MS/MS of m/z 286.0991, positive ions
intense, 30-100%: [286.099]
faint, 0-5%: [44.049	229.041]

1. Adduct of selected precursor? [M+H]+
2. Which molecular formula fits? C17H16ClNO
3. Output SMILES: CN1CC2c3ccccc3Oc3ccc(Cl)cc3C2C1
4. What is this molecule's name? Asenapine
5. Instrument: Orbitrap ID-X
6. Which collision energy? NCE 20%
